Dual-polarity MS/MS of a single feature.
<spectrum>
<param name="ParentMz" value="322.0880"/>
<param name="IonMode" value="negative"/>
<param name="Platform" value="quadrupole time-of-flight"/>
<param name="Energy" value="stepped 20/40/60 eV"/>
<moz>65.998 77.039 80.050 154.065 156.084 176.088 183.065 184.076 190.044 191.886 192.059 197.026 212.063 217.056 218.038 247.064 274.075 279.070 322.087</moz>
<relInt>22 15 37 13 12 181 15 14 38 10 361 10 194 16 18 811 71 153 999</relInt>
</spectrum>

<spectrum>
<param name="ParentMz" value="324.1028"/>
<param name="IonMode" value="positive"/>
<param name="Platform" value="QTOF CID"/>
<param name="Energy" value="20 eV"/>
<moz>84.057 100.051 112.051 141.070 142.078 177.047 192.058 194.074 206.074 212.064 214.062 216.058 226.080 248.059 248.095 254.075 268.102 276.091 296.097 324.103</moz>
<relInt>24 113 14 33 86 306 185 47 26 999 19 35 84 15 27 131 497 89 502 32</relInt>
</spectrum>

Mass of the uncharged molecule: 323.0953 from 322.0880 as [M-H]-; 323.0955 from 324.1028 as [M+H]+.
- State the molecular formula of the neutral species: C14H15ClFN5O
- Fragment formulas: from the [M-H]- precursor, 192.059 C11H11ClN-; 176.088 C11H11FN-; 80.050 C5H6N-
- Annotation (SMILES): O=C(Cn1cnnn1)N1CCC(F)(c2ccccc2Cl)CC1
